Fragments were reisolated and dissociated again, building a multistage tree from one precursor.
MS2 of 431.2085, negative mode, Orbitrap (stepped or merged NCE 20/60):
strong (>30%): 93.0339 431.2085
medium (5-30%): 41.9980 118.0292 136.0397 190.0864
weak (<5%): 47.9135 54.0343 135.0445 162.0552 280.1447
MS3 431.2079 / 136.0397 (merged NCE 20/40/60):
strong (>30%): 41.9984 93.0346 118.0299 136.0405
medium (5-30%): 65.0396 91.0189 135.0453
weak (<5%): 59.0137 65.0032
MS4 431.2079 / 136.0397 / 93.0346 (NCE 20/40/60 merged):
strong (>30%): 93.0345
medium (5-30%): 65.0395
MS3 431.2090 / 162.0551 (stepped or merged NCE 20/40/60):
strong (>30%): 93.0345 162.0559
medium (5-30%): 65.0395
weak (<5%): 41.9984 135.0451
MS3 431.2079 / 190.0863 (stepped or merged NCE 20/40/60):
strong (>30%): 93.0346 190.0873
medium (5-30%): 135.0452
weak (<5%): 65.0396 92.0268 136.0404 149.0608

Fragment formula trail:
C25H27N4O3-, minus C18H21N3O gives C7H6NO2-, minus CHNO gives C6H5O-
C25H27N4O3-, minus C16H19N3O gives C9H8NO2-
C25H27N4O3-, minus C14H15N3O gives C11H12NO2-
Precursor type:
[M-H]-
So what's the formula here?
C25H28N4O3
Which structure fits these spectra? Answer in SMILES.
COc1ccccc1C(=O)NC1CCN(C(=O)c2cc(-c3ccc(C)cc3C)n[nH]2)CC1
